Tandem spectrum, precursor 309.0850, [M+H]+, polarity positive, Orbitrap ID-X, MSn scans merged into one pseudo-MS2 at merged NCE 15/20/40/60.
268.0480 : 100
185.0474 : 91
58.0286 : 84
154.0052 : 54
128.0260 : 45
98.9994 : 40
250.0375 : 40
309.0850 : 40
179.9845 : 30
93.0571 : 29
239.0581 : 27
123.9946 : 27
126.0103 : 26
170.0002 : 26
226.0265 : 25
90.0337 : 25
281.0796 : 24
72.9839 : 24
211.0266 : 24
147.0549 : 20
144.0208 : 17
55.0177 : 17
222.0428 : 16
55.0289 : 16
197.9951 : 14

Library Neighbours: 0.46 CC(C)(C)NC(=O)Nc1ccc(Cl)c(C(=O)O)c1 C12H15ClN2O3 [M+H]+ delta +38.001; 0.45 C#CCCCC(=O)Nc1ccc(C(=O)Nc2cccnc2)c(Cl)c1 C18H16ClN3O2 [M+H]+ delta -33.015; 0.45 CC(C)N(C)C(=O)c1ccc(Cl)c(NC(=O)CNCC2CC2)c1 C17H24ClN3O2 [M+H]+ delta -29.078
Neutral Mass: 308.0789
Formula: C12H13ClN6O2
Precursor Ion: C12H14ClN6O2+
Smiles: CNC(=O)c1cc(NC(=O)CCn2cnnn2)ccc1Cl
